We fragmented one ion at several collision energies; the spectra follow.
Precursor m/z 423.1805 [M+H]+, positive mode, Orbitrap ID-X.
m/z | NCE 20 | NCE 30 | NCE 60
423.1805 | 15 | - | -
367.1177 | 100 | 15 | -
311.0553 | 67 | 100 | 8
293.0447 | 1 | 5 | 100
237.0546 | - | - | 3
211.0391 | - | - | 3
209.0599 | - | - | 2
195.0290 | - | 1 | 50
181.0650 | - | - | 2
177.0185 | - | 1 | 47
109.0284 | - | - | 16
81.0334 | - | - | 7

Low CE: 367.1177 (C21H19O6+) most intense. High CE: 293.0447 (C17H9O5+) most intense.
{"fragments": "367.1177 C21H19O6+; 311.0553 C17H11O6+; 293.0447 C17H9O5+; 109.0284 C6H5O2+", "formula": "C25H26O6", "np_class": "Shikimates and Phenylpropanoids; Isoflavonoids; Isoflavones", "name": "8-prenylluteone", "smiles": "C(Cc1c(O)c(CC=C(C)C)c2occ(-c3ccc(O)cc3O)c(=O)c2c1O)=C(C)C", "main_family": "Fabaceae"}
